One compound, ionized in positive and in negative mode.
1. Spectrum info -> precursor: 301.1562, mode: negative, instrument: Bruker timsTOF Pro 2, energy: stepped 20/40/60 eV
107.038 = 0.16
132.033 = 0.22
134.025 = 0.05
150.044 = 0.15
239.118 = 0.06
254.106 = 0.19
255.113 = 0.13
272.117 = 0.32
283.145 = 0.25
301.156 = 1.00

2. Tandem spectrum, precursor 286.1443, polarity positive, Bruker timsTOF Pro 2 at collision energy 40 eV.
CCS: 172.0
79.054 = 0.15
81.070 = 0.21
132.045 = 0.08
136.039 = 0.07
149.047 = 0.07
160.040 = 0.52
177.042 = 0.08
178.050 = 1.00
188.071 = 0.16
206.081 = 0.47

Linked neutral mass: 302.1635 from 301.1562 as [M-H]-; 302.1636 from 286.1443 as [M+H-NH3]+
{"formula": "C17H22N2O3", "fragments": "from the [M-H]- precursor, 283.145 C17H19N2O2-; 272.117 C15H16N2O3-; 254.106 C15H14N2O2-; 132.033 C7H4N2O-; 107.038 C6H5NO-", "smiles": "CCOc1ccc(NC(=O)C2CC23CCCC3)c(C(N)=O)c1"}
